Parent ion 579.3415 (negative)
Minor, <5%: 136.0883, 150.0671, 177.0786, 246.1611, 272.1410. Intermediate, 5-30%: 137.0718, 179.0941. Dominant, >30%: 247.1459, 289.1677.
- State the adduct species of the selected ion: [2M-H]-
- What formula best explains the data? C15H22N4O2
- Which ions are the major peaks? 289.1677 C15H21N4O2-; 246.1611 C14H20N3O-; 179.0941 C8H11N4O-; 177.0786 C8H9N4O-; 137.0718 C7H9N2O-
- Calculate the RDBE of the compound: 7
- Annotated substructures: amide; pyrrolidine; pyrimidine
- What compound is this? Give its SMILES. C1CN(C(=O)C(C)CC(=C)C)CC1c1cc(O)nc(N)n1
- Which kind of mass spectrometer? Bruker timsTOF Pro 2
- CE: 60 eV
- CCS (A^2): 269.7
